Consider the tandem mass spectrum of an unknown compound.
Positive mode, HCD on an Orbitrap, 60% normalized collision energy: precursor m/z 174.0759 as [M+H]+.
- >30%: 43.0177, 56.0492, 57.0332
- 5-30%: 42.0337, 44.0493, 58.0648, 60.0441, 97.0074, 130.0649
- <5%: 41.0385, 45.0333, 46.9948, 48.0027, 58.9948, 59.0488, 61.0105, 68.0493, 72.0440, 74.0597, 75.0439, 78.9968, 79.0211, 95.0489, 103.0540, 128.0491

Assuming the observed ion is [M+H]+, M is 174.0759 - 1.0073 = 173.0686 Da.
Restricting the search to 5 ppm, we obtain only C7H11NO4 (deviation -1.1 ppm, RDBE 3).
The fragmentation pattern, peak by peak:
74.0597 C3H8NO+, loss of C4H4O3
60.0441 C2H6NO+, loss of C5H6O3
58.0648 C3H8N+, loss of C4H4O4
57.0332 C3H5O+, loss of C4H7NO3
56.0492 C3H6N+, loss of C4H6O4
45.0333 C2H5O+, loss of C5H7NO3
44.0493 C2H6N+, loss of C5H6O4
43.0177 C2H3O+, loss of C5H9NO3
42.0337 C2H4N+, loss of C5H8O4
The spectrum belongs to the C7H11NO4 compound CC(=O)N1CC(OCC(=O)O)C1.
